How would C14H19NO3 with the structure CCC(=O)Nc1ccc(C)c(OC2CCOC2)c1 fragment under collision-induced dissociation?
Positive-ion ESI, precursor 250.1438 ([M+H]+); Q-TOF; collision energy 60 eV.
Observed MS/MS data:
77.039 Th, 20
79.055 Th, 15
80.050 Th, 10
81.058 Th, 8
106.066 Th, 4
107.050 Th, 26
109.053 Th, 100
124.076 Th, 11
Ion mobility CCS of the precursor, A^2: 154.2
